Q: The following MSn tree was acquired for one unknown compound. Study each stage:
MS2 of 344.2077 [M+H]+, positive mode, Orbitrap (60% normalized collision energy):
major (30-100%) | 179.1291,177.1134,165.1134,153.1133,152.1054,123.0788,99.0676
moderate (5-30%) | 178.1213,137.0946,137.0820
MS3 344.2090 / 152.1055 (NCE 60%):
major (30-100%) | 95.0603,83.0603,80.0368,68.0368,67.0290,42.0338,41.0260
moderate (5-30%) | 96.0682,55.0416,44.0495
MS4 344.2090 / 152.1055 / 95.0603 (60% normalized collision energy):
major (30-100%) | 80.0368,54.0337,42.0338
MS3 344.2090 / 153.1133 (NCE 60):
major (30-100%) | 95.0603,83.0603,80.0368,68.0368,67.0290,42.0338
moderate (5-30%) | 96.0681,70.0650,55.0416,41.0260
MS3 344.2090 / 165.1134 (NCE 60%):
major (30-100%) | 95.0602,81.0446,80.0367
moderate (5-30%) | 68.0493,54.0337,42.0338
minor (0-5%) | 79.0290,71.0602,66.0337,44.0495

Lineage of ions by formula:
C18H26N5O2+, minus C11H14NO2 gives C7H12N4+, minus C2H5N2 gives C5H7N2+
C18H26N5O2+, minus C11H13NO2 gives C7H13N4+
C18H26N5O2+, minus C10H13NO2 gives C8H13N4+
Which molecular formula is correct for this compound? C18H25N5O2. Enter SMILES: Cc1nc(NCCNC(=O)C(C)Oc2ccccc2)cc(N(C)C)n1.
